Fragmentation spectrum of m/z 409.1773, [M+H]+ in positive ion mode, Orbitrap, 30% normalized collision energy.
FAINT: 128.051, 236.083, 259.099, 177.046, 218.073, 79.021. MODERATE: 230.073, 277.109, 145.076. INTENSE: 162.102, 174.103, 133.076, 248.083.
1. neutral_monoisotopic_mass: 408.1710
2. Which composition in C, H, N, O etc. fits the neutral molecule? C21H21FN6O2
3. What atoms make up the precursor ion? C21H22FN6O2+
4. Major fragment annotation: 174.103 C10H12N3+, 162.102 C9H12N3+, 133.076 C8H9N2+
5. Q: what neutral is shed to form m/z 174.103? C11H10FN3O2
6. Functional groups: amide, secondary amine, benzene ring, pyridine, imidazole, aryl fluoride
7. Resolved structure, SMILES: O=C(NCc1ncccc1F)c1coc(CCNCCc2nc3ccccc3[nH]2)n1
